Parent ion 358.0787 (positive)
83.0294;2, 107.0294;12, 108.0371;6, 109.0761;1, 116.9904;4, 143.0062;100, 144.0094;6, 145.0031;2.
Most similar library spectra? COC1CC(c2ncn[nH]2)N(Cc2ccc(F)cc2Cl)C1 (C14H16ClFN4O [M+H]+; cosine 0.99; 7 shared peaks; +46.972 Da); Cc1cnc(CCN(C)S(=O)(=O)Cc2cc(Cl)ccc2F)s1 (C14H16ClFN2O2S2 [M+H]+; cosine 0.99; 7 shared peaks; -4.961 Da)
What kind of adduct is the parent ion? [M+H]+
How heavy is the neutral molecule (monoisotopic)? 357.0714
What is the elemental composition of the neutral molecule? C15H17ClFN3O2S
Main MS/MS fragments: 143.0062 C7H5ClF+; 108.0371 C7H5F+; 107.0294 C7H4F+
Putative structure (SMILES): Fc1cccc(Cl)c1CN1CCS(=O)(=O)CC1c1cnn(C)c1
MS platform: Bruker timsTOF Pro 2
Energy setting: 60 eV
Collision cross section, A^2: 176.7
